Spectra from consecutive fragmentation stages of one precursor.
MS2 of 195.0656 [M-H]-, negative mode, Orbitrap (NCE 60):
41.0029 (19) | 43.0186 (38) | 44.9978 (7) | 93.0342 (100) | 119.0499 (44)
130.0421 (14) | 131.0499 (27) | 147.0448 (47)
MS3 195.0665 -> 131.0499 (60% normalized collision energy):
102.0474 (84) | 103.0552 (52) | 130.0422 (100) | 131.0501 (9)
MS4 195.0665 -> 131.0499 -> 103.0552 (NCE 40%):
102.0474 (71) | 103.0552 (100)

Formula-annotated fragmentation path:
C10H11O4- -(CH4O3)-> C9H7O- -(CO)-> C8H7-
Formula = C10H12O4
Class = Phenols / 1-hydroxy-2-unsubstituted benzenoids
Smiles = O=C(O)C(O)CCc1ccc(O)cc1
